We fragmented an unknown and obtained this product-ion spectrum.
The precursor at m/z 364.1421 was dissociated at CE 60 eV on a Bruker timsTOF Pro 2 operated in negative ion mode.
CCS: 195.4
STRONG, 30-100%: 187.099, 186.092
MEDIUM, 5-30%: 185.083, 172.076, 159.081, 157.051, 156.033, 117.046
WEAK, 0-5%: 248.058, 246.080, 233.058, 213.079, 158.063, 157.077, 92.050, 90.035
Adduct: [M-H]-
Neutral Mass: 365.1488
Precursor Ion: C19H18N5O3-
Fragments: 187.099 C10H11N4-; 186.092 C12H12NO-; 185.083 C10H9N4-
Formula: C19H19N5O3
Rdbe: 13
Groups: amide, benzene ring
Smiles: c1(NC(=O)c2ccc(OCC(N)=O)cc2)ccccc1-c1nc(CC)n[nH]1
Name: 4-(carbamoylmethoxy)-N-[2-(3-ethyl-1H-1,2,4-triazol-5-yl)phenyl]benzamide
